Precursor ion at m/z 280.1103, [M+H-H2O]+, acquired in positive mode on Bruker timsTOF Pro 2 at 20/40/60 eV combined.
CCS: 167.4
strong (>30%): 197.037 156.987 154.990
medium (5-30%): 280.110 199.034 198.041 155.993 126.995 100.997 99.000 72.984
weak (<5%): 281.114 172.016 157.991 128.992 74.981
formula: C15H20ClNO3
smiles: CC(C)Oc1ccc(C(=O)NC2CC(C)(O)C2)c(Cl)c1
